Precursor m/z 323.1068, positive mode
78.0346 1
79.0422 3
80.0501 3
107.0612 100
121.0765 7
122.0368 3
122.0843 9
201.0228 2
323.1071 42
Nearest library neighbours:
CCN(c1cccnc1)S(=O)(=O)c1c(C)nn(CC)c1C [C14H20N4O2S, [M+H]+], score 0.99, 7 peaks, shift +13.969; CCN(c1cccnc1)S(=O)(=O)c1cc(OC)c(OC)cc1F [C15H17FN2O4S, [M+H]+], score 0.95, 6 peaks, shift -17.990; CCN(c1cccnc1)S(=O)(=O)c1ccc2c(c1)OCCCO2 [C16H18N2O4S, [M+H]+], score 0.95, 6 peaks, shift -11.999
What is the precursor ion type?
[M+H]+
Calculate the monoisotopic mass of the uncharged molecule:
322.0987
Give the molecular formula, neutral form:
C15H18N2O4S
Top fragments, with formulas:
122.0843 C7H10N2+, 122.0368 C7H6O2+, 121.0765 C7H9N2+, 107.0612 C6H7N2+, 80.0501 C5H6N+
Which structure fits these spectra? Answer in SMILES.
COc1c(OC)cccc1S(=O)(=O)N(CC)c1cccnc1
Instrument:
Bruker timsTOF Pro 2
Which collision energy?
stepped 20/40/60 eV
Collision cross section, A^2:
171.1
